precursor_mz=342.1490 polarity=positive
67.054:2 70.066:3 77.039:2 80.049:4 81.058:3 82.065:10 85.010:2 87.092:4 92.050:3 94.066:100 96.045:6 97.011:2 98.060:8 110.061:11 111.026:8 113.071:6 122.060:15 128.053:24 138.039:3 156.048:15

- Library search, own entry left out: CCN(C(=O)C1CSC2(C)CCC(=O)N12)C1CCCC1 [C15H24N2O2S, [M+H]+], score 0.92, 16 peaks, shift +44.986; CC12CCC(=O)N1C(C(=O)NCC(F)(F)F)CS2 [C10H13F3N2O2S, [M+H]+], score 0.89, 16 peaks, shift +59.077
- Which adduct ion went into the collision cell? [M+H]+
- Predicted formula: C15H23N3O4S
- Interpreted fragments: 156.048 C7H10NOS+; 128.053 C6H10NS+; 94.066 C6H8N+
- Detected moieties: amide; lactam; carbamate; thioether; piperazine
- Deduced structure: CCOC(=O)N1CCN(C(=O)C2CSC3(C)CCC(=O)N23)CC1
- Which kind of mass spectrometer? Bruker timsTOF Pro 2
- Energy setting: 60 eV
- Collision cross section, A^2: 179.7
